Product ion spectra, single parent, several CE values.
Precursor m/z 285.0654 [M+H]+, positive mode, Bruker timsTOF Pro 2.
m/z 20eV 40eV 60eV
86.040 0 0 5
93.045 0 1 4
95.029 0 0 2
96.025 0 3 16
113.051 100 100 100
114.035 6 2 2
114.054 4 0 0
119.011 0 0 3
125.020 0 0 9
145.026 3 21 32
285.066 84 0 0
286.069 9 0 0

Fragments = 145.026 C7H4F3+, 113.051 C5H6FN2+, 96.025 C5H3FN+
Formula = C13H8F4N2O
Smiles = O=C(Cc1cc(F)c(F)cc1F)Nc1ccncc1F
